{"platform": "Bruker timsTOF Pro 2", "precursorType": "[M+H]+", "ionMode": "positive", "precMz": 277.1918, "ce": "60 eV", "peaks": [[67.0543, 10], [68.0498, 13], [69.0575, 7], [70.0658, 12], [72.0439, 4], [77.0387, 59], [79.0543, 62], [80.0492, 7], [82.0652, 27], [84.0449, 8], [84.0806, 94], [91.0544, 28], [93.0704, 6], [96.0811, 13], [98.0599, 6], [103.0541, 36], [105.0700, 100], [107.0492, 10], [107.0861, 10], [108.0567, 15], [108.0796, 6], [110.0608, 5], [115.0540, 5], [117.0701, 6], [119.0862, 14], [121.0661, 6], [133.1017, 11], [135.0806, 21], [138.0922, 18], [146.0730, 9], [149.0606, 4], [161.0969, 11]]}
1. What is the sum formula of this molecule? C16H24N2O2
2. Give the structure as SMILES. O=C(CCN)N1CCC(Oc2ccc(C)c(C)c2)CC1
